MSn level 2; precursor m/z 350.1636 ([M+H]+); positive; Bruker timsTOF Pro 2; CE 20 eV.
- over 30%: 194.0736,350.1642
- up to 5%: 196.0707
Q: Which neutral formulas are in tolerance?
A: C18H24ClN3O2 (+1.8 ppm), C12H25F2NO8 (+4.3 ppm), C23H24ClN (-9.7 ppm); 54 CHNOPSFCl formulas within 10 ppm
Q: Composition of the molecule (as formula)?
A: C18H24ClN3O2
Q: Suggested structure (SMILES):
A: CN(CCN1C(=O)CCC1=O)C1CCN(c2ccc(Cl)cc2)CC1
Q: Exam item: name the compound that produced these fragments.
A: 1-(2-{[1-(4-chlorophenyl)piperidin-4-yl](methyl)amino}ethyl)pyrrolidine-2,5-dione
